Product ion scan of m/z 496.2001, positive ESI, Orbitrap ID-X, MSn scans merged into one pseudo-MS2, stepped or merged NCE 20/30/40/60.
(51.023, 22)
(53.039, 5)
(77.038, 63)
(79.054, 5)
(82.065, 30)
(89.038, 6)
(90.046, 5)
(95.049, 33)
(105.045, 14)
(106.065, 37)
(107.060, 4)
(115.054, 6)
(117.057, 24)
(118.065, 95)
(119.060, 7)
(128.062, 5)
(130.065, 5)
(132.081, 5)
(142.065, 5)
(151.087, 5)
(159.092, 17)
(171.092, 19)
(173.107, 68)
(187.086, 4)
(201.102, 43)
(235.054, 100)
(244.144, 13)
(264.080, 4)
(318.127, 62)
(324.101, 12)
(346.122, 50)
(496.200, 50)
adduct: [M+H]+
formula: C25H29N5O4S
fragments: 235.054 C11H11N2O2S+, 173.107 C11H13N2+, 118.065 C8H8N+
diagnostic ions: 77.038 = phenyl
groups: amide; sulfonamide; benzene ring; piperidine; pyrazole
smiles: c1(-n2nc(C)c(S(=O)(=O)N3CCC(C(=O)Nc4ccc(NC(C)=O)cc4)CC3)c2C)ccccc1
name: 1-[(3,5-DIMETHYL-1-PHENYL-1H-PYRAZOL-4-YL)SULFONYL]-N-(4-ACETAMIDOPHENYL)PIPERIDINE-4-CARBOXAMIDE
